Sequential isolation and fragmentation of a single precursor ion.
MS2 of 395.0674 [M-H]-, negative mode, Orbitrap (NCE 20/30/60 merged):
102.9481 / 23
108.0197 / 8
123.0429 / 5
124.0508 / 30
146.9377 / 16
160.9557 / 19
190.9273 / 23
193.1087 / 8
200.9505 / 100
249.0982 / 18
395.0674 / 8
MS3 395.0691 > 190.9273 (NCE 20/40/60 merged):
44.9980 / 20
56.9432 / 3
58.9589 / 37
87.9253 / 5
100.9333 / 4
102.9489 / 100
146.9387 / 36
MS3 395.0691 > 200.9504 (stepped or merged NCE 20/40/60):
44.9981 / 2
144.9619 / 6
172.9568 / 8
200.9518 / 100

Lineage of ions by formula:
C17H17Cl2N4O3- -(C9H14N4O)-> C8H3Cl2O2-
1. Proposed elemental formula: C17H18Cl2N4O3
2. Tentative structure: C(C)(=O)Nc1cnn(C2CCN(C(=O)COc3ccc(Cl)cc3Cl)C2)c1
